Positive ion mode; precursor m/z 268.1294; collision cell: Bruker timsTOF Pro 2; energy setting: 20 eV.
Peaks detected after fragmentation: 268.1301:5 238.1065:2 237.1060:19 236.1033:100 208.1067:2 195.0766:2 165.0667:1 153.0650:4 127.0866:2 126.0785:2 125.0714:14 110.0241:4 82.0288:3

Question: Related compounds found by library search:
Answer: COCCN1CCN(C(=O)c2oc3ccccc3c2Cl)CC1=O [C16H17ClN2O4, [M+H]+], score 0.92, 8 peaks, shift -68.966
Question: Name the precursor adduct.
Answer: [M+H]+
Question: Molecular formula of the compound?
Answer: C12H17N3O4
Question: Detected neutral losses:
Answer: CH4O (methanol) to 236.1033
Question: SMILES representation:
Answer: COCCN1CCN(C(=O)c2cc(C)no2)CC1=O
